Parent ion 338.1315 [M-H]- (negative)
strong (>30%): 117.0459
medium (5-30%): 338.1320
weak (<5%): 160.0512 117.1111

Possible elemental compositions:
C19H18FN3O2 (+1.4 ppm), C8H20F3N5O6 (+6.5 ppm), C14H21N5O3S (+6.7 ppm), C16H22FN3O2S (-8.6 ppm), C10H21F4N3O5 (-8.7 ppm); 48 CHNOPSFCl formulas within 10 ppm
Determine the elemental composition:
C19H18FN3O2
MS2 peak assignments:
160.0512 C8H6N3O-; 117.0459 C7H5N2-
Structure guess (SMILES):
O=C(NC1(c2cccc(F)c2)CCOCC1)c1n[nH]c2ccccc12
Proper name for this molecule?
N-[4-(3-fluorophenyl)oxan-4-yl]-1H-indazole-3-carboxamide
MS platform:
Bruker timsTOF Pro 2
Collision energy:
40 eV
Collision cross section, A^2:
183.3
